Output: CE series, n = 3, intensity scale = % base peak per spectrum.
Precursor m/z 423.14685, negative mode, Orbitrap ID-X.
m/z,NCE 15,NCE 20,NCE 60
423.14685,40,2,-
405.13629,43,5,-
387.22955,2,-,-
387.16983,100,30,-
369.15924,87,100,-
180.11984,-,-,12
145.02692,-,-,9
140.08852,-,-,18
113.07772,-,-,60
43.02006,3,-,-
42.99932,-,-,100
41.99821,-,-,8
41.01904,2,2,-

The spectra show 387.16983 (C17H23BF3N2O4-) as the strongest signal at low energy, with 42.99932 (BO2-) taking its place at high energy.
Which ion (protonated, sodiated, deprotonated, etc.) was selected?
[M+Cl]-
For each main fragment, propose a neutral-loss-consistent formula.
387.16983 C17H23BF3N2O4-, 369.15924 C17H21BF3N2O3-, 180.11984 C9H15BNO2-, 140.08852 C6H11BNO2-, 113.07772 C5H10BO2-, 42.99932 BO2-
Formula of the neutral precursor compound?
C17H24BF3N2O4
Inferred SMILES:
CC(C)CC(NC(=O)C(C)(C)NC(=O)c1ccccc1C(F)(F)F)B(O)O
